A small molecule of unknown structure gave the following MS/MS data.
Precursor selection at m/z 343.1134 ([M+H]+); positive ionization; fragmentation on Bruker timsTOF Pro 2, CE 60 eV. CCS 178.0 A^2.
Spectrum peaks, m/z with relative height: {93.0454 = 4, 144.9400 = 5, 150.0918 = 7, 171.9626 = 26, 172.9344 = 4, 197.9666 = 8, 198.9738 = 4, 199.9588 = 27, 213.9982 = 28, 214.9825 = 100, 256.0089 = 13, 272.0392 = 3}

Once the [M+H]+ adduct is accounted for, M = 343.1134 - 1.0073 = 342.1061 Da.
Allowing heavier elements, C14H23BrN4O fits at +1.8 ppm (RDBE 5).
Interpreting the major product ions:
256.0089 C9H11BrN3O+, loss of C5H13N
214.9825 C7H8BrN2O+, loss of C7H16N2
213.9982 C7H9BrN3+, loss of C7H15NO
199.9588 C6H5BrN2O+, loss of C8H19N2
197.9666 C6H5BrN3+, loss of C8H19NO
171.9626 C5H5BrN2+, loss of C9H19N2O
144.9400 C3H2BrN2+, loss of C11H22N2O
Annotation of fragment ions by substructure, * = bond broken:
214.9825 *C(=O)c1[nH]nc(C(C)C)c1Br
144.9400 *c1n[nH]c(*)c1Br
Conclusion: 1-[4-bromo-3-(propan-2-yl)-1H-pyrazole-5-carbonyl]-2,3,4-trimethylpiperazine, C14H23BrN4O, CC(C)c1n[nH]c(C(=O)N2CCN(C)C(C)C2C)c1Br.
